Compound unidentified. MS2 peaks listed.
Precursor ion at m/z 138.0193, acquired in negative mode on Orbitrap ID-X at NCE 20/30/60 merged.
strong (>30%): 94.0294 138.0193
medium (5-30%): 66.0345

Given [M-H]-, one obtains M = 138.0193 + 1.0073 = 139.0266 Da.
Tolerance 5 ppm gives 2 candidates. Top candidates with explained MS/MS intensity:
C4H7F2NS -1.1 ppm, 20%
C6H5NO3 -2.6 ppm, 100%
In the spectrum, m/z 94.0294 is attributed to C5H4NO- from C6H5NO3, which C4H7F2NS cannot reproduce.
Final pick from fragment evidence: C6H5NO3, at -2.6 ppm, RDBE 5.
Annotated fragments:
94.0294 C5H4NO-, loss of carbon dioxide (CO2)
66.0345 C4H4N-, loss of C2O3
Thus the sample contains 3-HYDROXYPICOLINIC ACID (C6H5NO3), drawn as O=C(O)c1ncccc1O.
What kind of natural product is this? Amino acids and Peptides > Small peptides
